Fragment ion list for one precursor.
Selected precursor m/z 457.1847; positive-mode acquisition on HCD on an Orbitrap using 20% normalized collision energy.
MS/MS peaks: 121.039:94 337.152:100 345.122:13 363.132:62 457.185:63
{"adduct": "[M+H]+", "formula": "C24H23F3N4O2", "class": "Benzylpiperidines", "groups": "urea; benzene ring; pyridine; piperidine; trifluoromethyl", "smiles": "O=C(Nc1cccnc1)N1CCC(Cc2cccc(Oc3ccc(C(F)(F)F)cn3)c2)CC1"}
